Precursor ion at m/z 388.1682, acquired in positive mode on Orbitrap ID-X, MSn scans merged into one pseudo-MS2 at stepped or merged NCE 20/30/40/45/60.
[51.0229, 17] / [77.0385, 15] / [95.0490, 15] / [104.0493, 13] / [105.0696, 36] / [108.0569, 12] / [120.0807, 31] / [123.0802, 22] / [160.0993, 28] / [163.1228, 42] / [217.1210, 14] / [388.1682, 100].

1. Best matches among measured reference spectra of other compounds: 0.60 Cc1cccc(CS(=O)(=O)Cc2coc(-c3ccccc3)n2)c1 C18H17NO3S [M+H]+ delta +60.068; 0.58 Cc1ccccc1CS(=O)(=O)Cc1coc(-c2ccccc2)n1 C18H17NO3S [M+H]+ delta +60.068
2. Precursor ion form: [M+H]+
3. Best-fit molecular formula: C20H25N3O3S
4. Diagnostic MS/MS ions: 77.0385 = phenyl
5. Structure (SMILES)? Cc1ccc(C)c(S(=O)(=O)NCC(=O)N2CCN(c3ccccc3)CC2)c1
